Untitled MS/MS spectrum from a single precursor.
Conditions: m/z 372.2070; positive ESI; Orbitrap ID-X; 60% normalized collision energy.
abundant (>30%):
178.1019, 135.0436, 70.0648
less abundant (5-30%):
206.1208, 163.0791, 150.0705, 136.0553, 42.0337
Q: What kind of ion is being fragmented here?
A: [M+H]+
Q: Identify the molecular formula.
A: C21H26FN3O2
Q: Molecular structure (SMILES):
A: COc1ccccc1C(=O)NC(C)c1cc(F)ccc1N1CCN(C)CC1
Q: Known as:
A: N-{1-[5-fluoro-2-(4-methylpiperazin-1-yl)phenyl]ethyl}-2-methoxybenzamide
